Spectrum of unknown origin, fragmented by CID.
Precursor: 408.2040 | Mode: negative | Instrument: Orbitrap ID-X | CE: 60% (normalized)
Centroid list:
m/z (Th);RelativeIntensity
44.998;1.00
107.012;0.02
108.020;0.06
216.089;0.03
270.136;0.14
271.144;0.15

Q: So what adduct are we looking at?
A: [M+HCOO]-
Q: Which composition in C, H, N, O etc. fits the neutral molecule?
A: C21H25N5O
Q: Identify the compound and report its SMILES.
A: Cn1cc(C(=O)Nc2cnn(Cc3ccccc3)c2)c(C2CCCCC2)n1
